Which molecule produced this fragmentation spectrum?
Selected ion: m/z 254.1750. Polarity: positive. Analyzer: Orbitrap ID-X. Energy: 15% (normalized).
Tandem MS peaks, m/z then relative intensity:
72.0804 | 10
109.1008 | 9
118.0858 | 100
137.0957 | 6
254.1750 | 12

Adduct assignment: [M+H]+. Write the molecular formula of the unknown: C14H23NO3. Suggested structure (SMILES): CCC(C(=O)O)N(C)C(=O)CC1CC2CCC1C2.
